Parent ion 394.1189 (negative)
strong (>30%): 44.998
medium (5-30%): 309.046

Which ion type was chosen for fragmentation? [M+HCOO]-. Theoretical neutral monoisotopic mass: 349.1209. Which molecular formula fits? C15H19N5O3S. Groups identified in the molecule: amide, alcohol, piperazine, thiophene. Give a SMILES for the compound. c1ccc(Cn2cc(C(=O)N3CCN(C(=O)C(C)O)CC3)nn2)s1. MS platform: Orbitrap ID-X. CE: NCE 20.
